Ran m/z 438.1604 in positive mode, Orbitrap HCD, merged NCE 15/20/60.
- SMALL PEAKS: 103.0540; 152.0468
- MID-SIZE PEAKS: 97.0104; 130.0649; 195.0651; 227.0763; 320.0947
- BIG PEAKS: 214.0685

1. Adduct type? [M]+
2. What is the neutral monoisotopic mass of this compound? 438.1613
3. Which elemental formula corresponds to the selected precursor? C24H26N2O4S+
4. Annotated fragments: 320.0947 C16H18NO4S+; 227.0763 C14H13NS+; 214.0685 C13H12NS+; 195.0651 C10H11O4+; 130.0649 C9H8N+
5. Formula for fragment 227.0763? C14H13NS+
6. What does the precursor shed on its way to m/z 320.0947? C8H8N
7. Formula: C24H26N2O4S
8. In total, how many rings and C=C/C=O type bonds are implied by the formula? 13
9. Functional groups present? amide; methoxy; aniline nitrogen; benzene ring; thiophene
10. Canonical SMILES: COc1cc(C(=O)NCC(c2cccs2)N2CCc3ccccc32)cc(OC)c1OC
